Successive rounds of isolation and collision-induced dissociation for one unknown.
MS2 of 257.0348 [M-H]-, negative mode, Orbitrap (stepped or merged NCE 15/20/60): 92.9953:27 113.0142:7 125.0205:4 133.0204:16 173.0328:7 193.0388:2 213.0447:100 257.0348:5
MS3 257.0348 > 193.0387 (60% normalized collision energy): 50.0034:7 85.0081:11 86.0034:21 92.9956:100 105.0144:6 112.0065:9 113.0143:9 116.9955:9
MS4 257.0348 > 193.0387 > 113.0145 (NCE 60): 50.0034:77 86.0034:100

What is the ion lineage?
C8H6F5N2O2- -(CHFO2)-> C7H5F4N2-
Question: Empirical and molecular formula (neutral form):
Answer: C8H7F5N2O2
Question: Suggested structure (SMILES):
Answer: CCn1nc(C(F)(F)F)c(C(=O)O)c1C(F)F
